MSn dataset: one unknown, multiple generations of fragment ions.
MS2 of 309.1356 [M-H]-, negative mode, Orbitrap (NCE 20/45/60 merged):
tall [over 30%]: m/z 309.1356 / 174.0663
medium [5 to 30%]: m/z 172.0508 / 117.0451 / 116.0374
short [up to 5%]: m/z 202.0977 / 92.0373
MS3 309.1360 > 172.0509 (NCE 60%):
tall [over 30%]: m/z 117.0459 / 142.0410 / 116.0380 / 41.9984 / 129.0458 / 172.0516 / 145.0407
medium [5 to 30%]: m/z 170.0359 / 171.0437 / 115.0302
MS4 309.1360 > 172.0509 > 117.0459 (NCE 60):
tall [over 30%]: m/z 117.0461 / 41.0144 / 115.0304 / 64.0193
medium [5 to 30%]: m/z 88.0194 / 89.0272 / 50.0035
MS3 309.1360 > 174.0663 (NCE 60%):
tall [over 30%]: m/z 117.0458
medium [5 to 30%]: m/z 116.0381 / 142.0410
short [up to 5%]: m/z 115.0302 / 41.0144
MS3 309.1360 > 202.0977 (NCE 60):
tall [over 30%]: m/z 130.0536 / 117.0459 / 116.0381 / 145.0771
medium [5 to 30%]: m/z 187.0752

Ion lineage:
C17H17N4O2- -(C8H11NO)-> C9H6N3O- -(C2HNO)-> C7H5N2-
C17H17N4O2- -(C8H9NO)-> C9H8N3O-
FORMULA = C17H18N4O2
SMILES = CCOc1ncccc1CN(C)C(=O)c1ccc2nc[nH]c2c1
NAME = N-[(2-ETHOXYPYRIDIN-3-YL)METHYL]-N-METHYL-1H-1,3-BENZODIAZOLE-5-CARBOXAMIDE
